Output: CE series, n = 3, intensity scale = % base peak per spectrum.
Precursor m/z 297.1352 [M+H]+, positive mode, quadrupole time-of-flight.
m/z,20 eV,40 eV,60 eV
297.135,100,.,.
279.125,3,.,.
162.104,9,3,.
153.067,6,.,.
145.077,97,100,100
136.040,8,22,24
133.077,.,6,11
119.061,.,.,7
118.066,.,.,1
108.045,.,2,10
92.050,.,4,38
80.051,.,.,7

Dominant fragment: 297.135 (C16H17N4O2+) at low energy, 145.077 (C9H9N2+) at high energy.
Which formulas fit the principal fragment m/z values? 145.077 C9H9N2+, 136.040 C7H6NO2+, 133.077 C8H9N2+, 92.050 C6H6N+
Which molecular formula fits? C16H16N4O2
Top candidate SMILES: c1ccc2nc(CCNC(=O)c3ccc(C)[nH]c3=O)[nH]c2c1
Proposed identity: N-[2-(1H-1,3-benzodiazol-2-yl)ethyl]-6-methyl-2-oxo-1,2-dihydropyridine-3-carboxamide
